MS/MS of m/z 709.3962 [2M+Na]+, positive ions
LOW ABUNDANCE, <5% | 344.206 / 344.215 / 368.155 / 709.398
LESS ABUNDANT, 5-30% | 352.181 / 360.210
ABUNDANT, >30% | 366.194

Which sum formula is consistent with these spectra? C15H29N5O2S
Instrument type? Bruker timsTOF Pro 2
Energy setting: 20 eV
Collision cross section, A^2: 265.9
